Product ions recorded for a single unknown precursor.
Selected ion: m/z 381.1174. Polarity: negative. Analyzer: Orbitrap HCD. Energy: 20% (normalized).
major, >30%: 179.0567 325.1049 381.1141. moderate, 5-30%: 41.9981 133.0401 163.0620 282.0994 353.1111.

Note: [M-H]- assumed; M = 381.1174 + 1.0073 = 382.1247 Da.
Note: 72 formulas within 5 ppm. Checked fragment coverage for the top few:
C11H19FN6O8 -0.4 ppm, 100%
C15H14N10O3 -0.9 ppm, 100%
C17H17F3N4O3 -1.6 ppm, 100%
C12H23N4O8P -1.8 ppm, 100%
C10H14F4N10O2 +2.5 ppm, 100%
Fragment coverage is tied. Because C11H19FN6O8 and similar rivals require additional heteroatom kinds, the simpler C15H14N10O3 is chosen (-0.9 ppm; RDBE 14).
Major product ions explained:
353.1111 C15H13N8O3-, loss of nitrogen (N2)
282.0994 C14H12N5O2-, loss of CHN5O
179.0567 C7H7N4O2-, loss of C8H6N6O
163.0620 C7H7N4O-, loss of C8H6N6O2
133.0401 C7H5N2O-, loss of C8H8N8O2
41.9981 CNO-, loss of C14H13N9O2; cyanate
Proposed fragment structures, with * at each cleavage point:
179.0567 *C1(c2nccn2C)NC(=O)NC1=O
133.0401 *CNC(=O)c1ccc(*)cn1
Structure: Cn1ccnc1C1(CNC(=O)c2ccc(-c3nn[nH]n3)cn2)NC(=O)NC1=O (C15H14N10O3).
